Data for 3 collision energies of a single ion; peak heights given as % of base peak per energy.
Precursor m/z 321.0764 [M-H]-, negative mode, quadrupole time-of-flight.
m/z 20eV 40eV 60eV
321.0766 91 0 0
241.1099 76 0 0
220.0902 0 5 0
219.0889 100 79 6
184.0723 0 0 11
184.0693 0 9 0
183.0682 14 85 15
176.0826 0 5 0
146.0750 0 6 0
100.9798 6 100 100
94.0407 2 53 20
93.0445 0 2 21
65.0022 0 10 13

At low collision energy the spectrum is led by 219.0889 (C10H11N4O2-); at high energy, 100.9798 (C4H2ClO-) takes over.
fragments: 241.1099 C13H13N4O-, 219.0889 C10H11N4O2-, 183.0682 C10H7N4-, 100.9798 C4H2ClO-, 94.0407 C4H4N3-, 93.0445 C5H5N2-, 65.0022 C4HO-
formula: C14H15ClN4O3
smiles: O=C(NC1CCOCC1Nc1ccncn1)c1ccoc1Cl
